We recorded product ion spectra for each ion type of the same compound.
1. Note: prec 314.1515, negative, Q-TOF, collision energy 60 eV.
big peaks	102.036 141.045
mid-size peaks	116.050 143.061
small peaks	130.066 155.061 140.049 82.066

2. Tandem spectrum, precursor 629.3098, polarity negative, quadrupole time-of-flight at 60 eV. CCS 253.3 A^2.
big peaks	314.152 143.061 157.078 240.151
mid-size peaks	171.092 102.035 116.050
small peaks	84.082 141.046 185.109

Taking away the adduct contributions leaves 315.1588 from 314.1515 as [M-H]-, 315.1585 from 629.3098 as [2M-H]-.
{"formula": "C17H21N3O3", "fragments": "from the [2M-H]- precursor, 314.152 C17H20N3O3-; 240.151 C15H18N3-; 171.092 C11H11N2-; 157.078 C10H9N2-; 143.061 C9H7N2-", "smiles": "c1(CN2CCN(C3(C(=O)O)CCOC3)CC2)cccc(C#N)c1", "name": "3-{4-[(3-cyanophenyl)methyl]piperazin-1-yl}oxolane-3-carboxylic acid"}
